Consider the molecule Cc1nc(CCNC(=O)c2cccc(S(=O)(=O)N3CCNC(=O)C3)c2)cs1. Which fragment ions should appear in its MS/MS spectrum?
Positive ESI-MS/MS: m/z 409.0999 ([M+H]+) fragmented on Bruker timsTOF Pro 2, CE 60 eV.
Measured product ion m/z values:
{"mz": [65.039, 76.031, 77.039, 85.011, 87.007, 92.026, 93.033, 99.056, 104.026, 105.034, 114.038, 120.021, 121.029, 125.029, 126.037, 168.996], "int": [3, 4, 29, 58, 2, 4, 12, 16, 11, 100, 2, 11, 23, 3, 56, 20], "assignment": ["", "C6H4+", "C6H5+", "", "", "", "", "C4H7N2O+", "", "C7H5O+", "C5H8NS+", "", "", "", "C6H8NS+", "C7H5O3S+"]}
CCS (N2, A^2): 192.6
